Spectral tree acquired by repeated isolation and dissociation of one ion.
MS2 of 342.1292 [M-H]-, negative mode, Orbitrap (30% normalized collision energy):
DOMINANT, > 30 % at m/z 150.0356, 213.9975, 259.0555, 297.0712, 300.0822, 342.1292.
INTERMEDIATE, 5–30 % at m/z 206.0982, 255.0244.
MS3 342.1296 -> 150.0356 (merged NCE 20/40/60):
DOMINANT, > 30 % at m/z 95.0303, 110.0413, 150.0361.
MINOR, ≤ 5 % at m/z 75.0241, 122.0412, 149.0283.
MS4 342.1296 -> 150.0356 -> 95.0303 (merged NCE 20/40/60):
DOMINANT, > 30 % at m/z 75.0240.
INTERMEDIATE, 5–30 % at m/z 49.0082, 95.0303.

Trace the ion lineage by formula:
C15H21FN3O3S- -(C7H16N2O2S)-> C8H5FNO- -(C2HNO)-> C6H4F-
Candidate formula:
C15H22FN3O3S
Canonical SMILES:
CC1CC(NS(=O)(=O)c2cc(F)ccc2NCC(=O)N(C)C)C1
